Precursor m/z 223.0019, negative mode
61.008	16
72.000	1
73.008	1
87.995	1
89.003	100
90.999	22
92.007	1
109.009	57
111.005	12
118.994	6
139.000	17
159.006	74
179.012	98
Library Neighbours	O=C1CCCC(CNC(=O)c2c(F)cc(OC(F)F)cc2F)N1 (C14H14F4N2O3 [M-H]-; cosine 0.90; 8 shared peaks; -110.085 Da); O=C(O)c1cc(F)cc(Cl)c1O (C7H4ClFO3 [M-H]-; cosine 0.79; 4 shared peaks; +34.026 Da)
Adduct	[M-H]-
Formula	C8H4F4O3
Neutral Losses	CO2 (carbon dioxide) to 179.012
Groups	carboxylic acid, benzene ring, aryl fluoride
Name	4-(difluoromethoxy)-2,6-difluorobenzoic acid
Smiles	O=C(O)c1c(F)cc(OC(F)F)cc1F
Instrument	Orbitrap ID-X, MSn scans merged into one pseudo-MS2
Collision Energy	merged NCE 15/20/40/60
